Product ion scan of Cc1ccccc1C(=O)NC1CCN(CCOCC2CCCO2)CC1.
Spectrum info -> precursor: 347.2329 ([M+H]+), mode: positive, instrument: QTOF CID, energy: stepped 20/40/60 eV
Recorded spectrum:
major, > 30 %: 91.0543 / 119.0495 / 347.2337
moderate, 5–30 %: 112.1126 / 202.1237 / 212.1652 / 245.1654
minor, ≤ 5 %: 110.0966
CCS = 185.6
